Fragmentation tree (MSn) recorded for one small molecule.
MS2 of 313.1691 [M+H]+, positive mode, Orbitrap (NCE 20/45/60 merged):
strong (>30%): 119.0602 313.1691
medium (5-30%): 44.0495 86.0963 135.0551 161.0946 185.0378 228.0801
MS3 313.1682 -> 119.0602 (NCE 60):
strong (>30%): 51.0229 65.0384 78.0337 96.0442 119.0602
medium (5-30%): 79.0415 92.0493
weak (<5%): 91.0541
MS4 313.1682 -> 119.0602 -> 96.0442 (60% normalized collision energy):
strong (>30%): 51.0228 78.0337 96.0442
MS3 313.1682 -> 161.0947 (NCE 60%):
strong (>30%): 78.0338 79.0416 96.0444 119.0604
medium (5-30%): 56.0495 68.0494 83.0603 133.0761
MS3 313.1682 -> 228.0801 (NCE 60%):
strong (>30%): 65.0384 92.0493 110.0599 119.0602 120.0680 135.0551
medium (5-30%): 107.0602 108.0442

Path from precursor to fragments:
C14H25N4O2S+ -(C7H18N2O2S)-> C7H7N2+
C14H25N4O2S+ -(C5H14NO2S)-> C9H11N3+
C14H25N4O2S+ -(C5H11N)-> C9H14N3O2S+
FORMULA: C14H24N4O2S
NAME: N-ethyl-2-(4-isopropyl-1-piperazinyl)-3-pyridinesulfonamide
SMILES: CCNS(=O)(=O)c1cccnc1N1CCN(C(C)C)CC1
